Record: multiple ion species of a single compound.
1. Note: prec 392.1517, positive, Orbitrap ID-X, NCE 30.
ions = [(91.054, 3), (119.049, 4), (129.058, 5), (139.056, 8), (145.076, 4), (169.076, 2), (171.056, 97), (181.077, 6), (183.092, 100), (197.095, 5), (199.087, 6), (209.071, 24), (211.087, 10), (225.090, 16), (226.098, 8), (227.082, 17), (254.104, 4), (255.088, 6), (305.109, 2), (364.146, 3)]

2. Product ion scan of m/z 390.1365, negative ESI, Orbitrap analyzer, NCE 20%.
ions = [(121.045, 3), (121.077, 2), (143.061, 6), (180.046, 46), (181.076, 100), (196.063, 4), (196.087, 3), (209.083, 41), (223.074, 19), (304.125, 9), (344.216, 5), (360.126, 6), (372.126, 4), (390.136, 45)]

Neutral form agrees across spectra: 391.1444 from 392.1517 as [M+H]+; 391.1438 from 390.1365 as [M-H]-.
1. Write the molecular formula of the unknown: C21H18FN5O2
2. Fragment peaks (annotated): from the [M+H]+ precursor, 254.104 C13H12N5O+; 139.056 C8H8FO+; 119.049 C8H7O+; 91.054 C7H7+
3. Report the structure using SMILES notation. c1cc(F)ccc1C(CO)NC(=O)c1nnn(-c2cccc3cnccc23)c1C
